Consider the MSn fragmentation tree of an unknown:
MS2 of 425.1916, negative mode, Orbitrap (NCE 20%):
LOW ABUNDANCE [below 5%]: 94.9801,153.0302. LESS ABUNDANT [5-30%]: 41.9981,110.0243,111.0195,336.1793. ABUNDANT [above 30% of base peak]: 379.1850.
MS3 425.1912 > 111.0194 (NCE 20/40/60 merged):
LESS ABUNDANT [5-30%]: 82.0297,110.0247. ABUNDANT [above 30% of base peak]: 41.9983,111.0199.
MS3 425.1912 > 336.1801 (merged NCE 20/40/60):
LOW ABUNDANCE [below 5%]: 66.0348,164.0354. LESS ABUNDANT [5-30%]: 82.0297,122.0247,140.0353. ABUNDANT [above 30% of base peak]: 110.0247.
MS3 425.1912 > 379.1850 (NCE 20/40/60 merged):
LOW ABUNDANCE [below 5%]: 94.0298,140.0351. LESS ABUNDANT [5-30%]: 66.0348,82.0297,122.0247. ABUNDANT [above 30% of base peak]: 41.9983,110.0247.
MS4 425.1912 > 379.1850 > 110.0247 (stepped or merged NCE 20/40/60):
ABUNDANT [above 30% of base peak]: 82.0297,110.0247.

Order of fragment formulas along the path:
C20H29N2O8- -(C16H26O6)-> C4H3N2O2-
C20H29N2O8- -(C2H3NO3)-> C18H26NO5-
C20H29N2O8- -(CH2O2)-> C19H27N2O6- -(C14H23NO4)-> C5H4NO2-
Which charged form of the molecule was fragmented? [M+HCOO]-
Which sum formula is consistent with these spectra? C19H28N2O6
Predicted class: Nucleosides, nucleotides, and analogues / Pyrimidine nucleosides
Write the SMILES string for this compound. CC(C)=CCCC(C)=CCOCC1OC(n2ccc(=O)[nH]c2=O)C(O)C1O
Exam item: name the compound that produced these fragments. Simamycin
